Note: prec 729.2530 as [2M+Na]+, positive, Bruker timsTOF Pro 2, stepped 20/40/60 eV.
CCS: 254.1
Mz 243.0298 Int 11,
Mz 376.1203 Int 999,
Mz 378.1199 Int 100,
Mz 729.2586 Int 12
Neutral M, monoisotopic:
353.1310
What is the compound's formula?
C18H19N5OS
Give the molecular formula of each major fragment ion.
376.1203 C18H19N5NaOS+
